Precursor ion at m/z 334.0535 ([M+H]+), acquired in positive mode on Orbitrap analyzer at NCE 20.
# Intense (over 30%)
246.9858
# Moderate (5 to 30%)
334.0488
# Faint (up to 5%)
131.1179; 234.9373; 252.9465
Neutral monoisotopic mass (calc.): 333.0469. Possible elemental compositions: C11H19Cl2FNO3P (-0.4 ppm), C13H17Cl2N3OS (-2.1 ppm), C7H11F4N7S2 (+2.6 ppm); 42 CHNOPSFCl formulas within 5 ppm. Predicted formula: C13H17Cl2N3OS. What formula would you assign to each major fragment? 246.9858 C9H9Cl2N2S+, 131.1179 C6H15N2O+. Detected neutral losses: C4H9NO (morpholine) to 246.9858. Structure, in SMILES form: S=C(NCCN1CCOCC1)Nc1ccc(Cl)c(Cl)c1. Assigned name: N-(3,4-dichlorophenyl)-N'-[2-(4-morpholinyl)ethyl]thiourea.
